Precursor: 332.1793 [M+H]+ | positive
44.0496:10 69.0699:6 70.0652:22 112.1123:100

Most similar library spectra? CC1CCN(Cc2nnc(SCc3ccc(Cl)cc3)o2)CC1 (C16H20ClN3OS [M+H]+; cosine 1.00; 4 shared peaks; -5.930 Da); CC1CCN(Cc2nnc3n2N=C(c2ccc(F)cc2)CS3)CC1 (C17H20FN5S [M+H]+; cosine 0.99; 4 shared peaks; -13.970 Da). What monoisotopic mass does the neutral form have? 331.1718. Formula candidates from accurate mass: C18H25N3OS (+0.6 ppm), C13H28F2NO4P (-1.1 ppm), C14H28ClF2NO3 (-1.7 ppm), C8H23F2N9OS (+1.8 ppm), C23H22FN (-4.8 ppm); 20 CHNOPSFCl formulas within 5 ppm. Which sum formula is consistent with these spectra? C18H25N3OS. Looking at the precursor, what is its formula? C18H26N3OS+. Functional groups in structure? amide, tertiary amine, nitrile, piperidine, thiophene. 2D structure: CC1CCN(CC(=O)Nc2sc3c(c2C#N)C(C)CCC3)CC1. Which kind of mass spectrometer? Orbitrap ID-X. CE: NCE 60.
